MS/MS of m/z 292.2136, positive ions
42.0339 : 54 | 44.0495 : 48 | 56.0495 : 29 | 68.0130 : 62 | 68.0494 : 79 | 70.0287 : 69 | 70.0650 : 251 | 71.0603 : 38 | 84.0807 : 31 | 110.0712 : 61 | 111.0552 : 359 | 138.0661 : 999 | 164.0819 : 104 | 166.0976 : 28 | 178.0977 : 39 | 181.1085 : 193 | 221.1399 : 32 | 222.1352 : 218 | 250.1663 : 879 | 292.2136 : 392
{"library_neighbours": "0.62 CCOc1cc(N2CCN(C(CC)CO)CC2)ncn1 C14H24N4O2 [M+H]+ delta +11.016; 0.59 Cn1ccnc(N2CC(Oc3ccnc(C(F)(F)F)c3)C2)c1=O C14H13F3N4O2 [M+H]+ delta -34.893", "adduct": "[M+H]+", "candidate_formulas": "C15H25N5O (+1.4 ppm), C12H26FN5O2 (-2.5 ppm), C13H30N3O2P (-4.3 ppm), C14H30ClN3O (-4.9 ppm); 5 CHNOPSFCl formulas within 5 ppm", "formula": "C15H25N5O", "diagnostic_ions": "70.0650 = pyrrolinium (proline/pyrrolidine immonium)", "groups": "secondary amine, tertiary amine, piperazine, pyrrolidine, pyrimidine", "smiles": "CC(C)Oc1cc(N2CCN(C3CCNC3)CC2)ncn1", "instrument": "Orbitrap ID-X, MSn scans merged into one pseudo-MS2", "collision_energy": "merged NCE 20/30/40/60"}
